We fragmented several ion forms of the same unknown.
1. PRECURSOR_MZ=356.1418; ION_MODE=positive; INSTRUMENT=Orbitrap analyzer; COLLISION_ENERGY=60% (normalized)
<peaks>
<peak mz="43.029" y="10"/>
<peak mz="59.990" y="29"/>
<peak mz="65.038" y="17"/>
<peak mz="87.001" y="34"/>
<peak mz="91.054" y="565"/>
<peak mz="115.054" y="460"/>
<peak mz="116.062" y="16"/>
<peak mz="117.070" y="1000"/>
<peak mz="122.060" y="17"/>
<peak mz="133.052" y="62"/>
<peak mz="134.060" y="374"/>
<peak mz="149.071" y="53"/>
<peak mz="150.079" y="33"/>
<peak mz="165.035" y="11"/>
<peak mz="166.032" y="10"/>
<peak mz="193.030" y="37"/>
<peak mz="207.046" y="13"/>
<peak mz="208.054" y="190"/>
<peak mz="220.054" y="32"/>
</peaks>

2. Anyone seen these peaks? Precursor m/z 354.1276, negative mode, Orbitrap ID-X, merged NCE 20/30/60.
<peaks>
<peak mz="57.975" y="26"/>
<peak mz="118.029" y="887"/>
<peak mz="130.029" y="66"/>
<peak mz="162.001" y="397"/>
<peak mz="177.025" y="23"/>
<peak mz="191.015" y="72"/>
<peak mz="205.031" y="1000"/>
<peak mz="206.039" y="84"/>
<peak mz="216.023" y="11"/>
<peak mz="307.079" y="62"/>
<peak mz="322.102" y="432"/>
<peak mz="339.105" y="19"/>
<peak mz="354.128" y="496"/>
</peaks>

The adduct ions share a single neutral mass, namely 355.1345 from 356.1418 as [M+H]+, 355.1349 from 354.1276 as [M-H]-.
1. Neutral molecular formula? C19H21N3O2S
2. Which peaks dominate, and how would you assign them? from the [M+H]+ precursor, 208.054 C9H10N3OS+, 193.030 C8H7N3OS+, 117.070 C9H9+, 115.054 C9H7+, 91.054 C7H7+
3. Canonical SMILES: COc1ccc(-c2nc(SCC(Cc3ccccc3)OC)n[nH]2)cc1
